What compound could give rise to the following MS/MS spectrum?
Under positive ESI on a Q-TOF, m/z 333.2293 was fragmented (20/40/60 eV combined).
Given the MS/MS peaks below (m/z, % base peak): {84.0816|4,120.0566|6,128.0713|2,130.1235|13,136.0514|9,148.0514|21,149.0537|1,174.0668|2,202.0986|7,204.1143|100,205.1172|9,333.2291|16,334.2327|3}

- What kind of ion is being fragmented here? [M+H]+
- What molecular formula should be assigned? C18H28N4O2
- Groups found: aniline nitrogen; urea; pyridine; piperidine
- Give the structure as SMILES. CCOC1CCCN(C(=O)Nc2cccnc2N2CCCCC2)C1
